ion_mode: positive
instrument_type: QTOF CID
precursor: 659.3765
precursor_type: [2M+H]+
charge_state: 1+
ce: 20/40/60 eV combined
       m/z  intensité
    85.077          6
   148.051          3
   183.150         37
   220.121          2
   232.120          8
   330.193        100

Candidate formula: C17H23N5O2. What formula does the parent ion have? C34H47N10O4+. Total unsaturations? 9. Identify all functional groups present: secondary amine; tertiary amine; pyridine. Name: 7-{[3-(pyridin-2-yl)-1,2,4-oxadiazol-5-yl]methyl}-3-oxa-7,10-diazaspiro[5.6]dodecane. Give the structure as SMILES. c1ccc(-c2noc(CN3CCNCCC34CCOCC4)n2)nc1.
